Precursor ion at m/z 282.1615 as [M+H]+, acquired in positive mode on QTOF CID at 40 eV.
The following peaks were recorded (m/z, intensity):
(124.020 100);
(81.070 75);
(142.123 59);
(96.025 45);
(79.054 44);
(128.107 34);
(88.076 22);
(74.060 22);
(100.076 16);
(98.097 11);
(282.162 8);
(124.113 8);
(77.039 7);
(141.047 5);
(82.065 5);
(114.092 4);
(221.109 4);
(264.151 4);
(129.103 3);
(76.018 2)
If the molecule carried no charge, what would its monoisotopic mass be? 281.1540. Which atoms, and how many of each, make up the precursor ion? C14H21FN3O2+. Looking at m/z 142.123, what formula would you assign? C8H16NO+. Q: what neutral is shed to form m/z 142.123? C6H5FN2O. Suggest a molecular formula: C14H20FN3O2. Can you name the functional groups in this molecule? amide, alcohol, tertiary amine, pyridine, piperidine, aryl fluoride. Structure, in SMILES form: O=C(NCC1CCCCN1CCO)c1cncc(F)c1.
